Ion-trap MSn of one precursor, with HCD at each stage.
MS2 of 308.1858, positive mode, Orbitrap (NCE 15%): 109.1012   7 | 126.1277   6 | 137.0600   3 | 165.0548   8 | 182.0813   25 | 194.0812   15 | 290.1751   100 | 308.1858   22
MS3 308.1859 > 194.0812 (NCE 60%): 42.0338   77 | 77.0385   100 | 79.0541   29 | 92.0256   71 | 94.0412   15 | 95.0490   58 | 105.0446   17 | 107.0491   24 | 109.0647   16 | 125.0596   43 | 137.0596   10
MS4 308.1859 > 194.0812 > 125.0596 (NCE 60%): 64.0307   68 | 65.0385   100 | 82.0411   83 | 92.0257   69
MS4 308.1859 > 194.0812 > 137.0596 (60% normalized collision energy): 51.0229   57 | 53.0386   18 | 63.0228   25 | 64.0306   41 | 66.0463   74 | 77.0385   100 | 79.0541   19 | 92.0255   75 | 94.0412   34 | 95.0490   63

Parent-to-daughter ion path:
C17H26NO4+ -(C7H14O)-> C10H12NO3+ -(C3H3NO)-> C7H9O2+
C17H26NO4+ -(C7H14O)-> C10H12NO3+ -(C2H3NO)-> C8H9O2+
{"adduct": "[M+H]+", "formula": "C17H25NO4", "smiles": "COc1cccc(OCC(=O)NCC(O)C2CCCCC2)c1"}
